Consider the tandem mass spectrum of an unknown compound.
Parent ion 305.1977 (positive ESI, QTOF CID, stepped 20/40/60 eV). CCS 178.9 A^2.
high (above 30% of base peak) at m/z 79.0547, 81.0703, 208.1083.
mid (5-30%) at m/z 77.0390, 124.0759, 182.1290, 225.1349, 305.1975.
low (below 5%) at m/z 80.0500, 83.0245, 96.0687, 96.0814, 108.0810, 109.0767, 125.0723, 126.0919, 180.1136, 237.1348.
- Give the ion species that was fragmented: [M+H]+
- Based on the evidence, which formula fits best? C16H24N4O2
- Elucidated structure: Cc1noc(CC2CCCN(C(=O)NCC=CC3CC3)C2)n1
